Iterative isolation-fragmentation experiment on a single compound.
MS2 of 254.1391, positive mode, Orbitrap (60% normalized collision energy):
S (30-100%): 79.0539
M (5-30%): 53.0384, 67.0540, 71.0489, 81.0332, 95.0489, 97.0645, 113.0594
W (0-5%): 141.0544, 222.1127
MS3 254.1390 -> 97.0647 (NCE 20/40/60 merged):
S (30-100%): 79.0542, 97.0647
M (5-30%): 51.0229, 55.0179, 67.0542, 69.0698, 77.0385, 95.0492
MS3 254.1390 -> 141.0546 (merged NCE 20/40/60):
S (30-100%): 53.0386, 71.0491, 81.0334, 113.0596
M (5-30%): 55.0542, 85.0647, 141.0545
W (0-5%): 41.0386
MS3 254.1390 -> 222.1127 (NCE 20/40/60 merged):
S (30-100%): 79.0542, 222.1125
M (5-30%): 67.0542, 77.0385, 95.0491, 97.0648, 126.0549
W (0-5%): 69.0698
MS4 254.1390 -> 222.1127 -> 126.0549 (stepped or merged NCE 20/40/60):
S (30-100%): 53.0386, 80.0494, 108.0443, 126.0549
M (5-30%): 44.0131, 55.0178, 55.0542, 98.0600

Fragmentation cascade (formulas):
C13H20NO4+ -(C7H11NO3)-> C6H9O+
C13H20NO4+ -(C6H11NO)-> C7H9O3+
C13H20NO4+ -(CH4O)-> C12H16NO3+ -(C6H8O)-> C6H8NO2+
Anyone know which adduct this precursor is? [M+H]+. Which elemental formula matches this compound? C13H19NO4. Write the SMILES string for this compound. COC(=O)C1CCC1C(=O)NC1CC2CCC1O2.
